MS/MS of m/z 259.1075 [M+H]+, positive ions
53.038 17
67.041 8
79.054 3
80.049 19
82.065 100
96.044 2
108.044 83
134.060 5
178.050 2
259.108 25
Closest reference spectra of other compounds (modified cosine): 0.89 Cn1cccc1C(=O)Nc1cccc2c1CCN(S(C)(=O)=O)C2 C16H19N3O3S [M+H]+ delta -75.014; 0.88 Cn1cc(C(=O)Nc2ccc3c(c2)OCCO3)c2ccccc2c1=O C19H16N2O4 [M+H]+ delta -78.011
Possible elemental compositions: C14H14N2O3 (-0.8 ppm), C10H18F3O2P (+2.2 ppm), C7H14N8OS (-3.5 ppm); 12 CHNOPSFCl formulas within 5 ppm
Top-ranked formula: C14H14N2O3
Determine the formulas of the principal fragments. 134.060 C8H8NO+; 108.044 C6H6NO+; 82.065 C5H8N+; 80.049 C5H6N+; 67.041 C4H5N+
Inferred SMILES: Cc1cc(NC(=O)c2cccn2C)ccc1C(=O)O
Instrument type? Orbitrap ID-X
Energy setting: merged NCE 20/30/60
